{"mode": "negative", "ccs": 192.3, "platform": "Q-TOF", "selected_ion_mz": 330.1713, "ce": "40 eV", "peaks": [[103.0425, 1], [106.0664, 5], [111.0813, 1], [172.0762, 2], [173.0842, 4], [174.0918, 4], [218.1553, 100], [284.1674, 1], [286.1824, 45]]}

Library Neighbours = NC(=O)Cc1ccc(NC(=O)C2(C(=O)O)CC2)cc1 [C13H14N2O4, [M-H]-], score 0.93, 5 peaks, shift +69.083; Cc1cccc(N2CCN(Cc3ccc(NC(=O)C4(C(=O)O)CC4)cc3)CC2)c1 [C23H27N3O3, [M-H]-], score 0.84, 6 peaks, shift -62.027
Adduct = [M-H]-
Formula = C19H25NO4
Precursor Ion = C19H24NO4-
Fragments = 286.1824 C18H24NO2-, 218.1553 C14H20NO-, 174.0918 C11H12NO-, 106.0664 C7H8N-
Neutral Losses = CO2 (carbon dioxide) to 286.1824
Smiles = O(Cc1cccc(NC(=O)C2(C(=O)O)CC2)c1)C1CCCC(C)C1
